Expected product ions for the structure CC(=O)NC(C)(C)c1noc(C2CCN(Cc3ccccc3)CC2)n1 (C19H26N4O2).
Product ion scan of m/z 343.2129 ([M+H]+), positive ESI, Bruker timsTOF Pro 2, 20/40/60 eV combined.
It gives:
91.0546   94 / 112.0762   3 / 172.1124   3 / 174.1282   5 / 202.1231   32 / 244.1448   36 / 343.2136   100.
Ion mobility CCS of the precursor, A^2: 178.9
